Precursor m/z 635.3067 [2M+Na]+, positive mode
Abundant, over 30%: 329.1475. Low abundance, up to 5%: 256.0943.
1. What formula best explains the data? C16H22N2O4
2. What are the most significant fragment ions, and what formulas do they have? 329.1475 C16H22N2NaO4+, 256.0943 C13H15NNaO3+
3. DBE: 7
4. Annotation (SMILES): CNC(=O)CC1(O)CCCN(C(=O)c2ccoc2C2CC2)C1
5. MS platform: Bruker timsTOF Pro 2
6. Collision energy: 20/40/60 eV combined
7. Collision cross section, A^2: 242.2
